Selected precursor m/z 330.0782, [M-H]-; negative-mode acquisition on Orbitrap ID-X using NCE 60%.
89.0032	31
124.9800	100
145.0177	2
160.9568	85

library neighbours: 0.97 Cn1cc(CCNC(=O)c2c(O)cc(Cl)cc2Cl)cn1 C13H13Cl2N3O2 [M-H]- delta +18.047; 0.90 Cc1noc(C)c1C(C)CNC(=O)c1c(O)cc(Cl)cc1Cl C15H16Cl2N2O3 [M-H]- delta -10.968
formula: C14H19Cl2N3O2
fragments: 160.9568 C6H3Cl2O-, 124.9800 C6H2ClO-, 89.0032 C6HO-
groups: amide, phenol, tertiary amine, benzene ring, piperazine, aryl chloride
smiles: CN1CCN(C)C(CNC(=O)c2c(O)cc(Cl)cc2Cl)C1
